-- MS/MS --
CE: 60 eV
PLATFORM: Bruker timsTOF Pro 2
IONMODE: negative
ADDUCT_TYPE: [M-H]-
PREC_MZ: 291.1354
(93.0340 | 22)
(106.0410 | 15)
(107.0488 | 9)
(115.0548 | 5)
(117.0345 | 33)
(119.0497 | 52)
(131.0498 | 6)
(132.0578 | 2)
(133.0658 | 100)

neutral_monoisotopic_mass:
292.1423
Elemental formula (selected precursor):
C15H19N2O4-
Write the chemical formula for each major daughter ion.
133.0658 C9H9O-; 119.0497 C8H7O-; 117.0345 C8H5O-
Propose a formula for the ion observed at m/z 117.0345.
C8H5O-
Give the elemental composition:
C15H20N2O4
Substructure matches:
carboxylic acid, amide, tertiary amine, benzene ring
Enter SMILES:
CN(C)CCN(CC(=O)O)C(=O)C1Cc2ccccc2O1
